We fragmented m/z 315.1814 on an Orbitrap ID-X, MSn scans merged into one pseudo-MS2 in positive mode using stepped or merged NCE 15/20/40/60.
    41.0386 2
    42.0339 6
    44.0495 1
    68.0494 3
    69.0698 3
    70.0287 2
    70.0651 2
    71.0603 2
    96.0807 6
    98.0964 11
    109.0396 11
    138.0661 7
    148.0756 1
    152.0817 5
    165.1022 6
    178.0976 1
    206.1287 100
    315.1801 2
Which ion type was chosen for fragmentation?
[M+H]+
Determine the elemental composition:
C17H22N4O2
Which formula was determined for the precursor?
C17H23N4O2+
Fragment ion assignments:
206.1287 C11H16N3O+, 138.0661 C6H8N3O+, 109.0396 C5H5N2O+, 98.0964 C6H12N+, 42.0339 C2H4N+
Structural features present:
pyridine; piperidine; pyrimidine
What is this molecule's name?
3-methyl-6-(4-{[(3-methylpyridin-2-yl)oxy]methyl}piperidin-1-yl)-3,4-dihydropyrimidin-4-one
Proposed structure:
Cc1cccnc1OCC1CCN(c2cc(=O)n(C)cn2)CC1
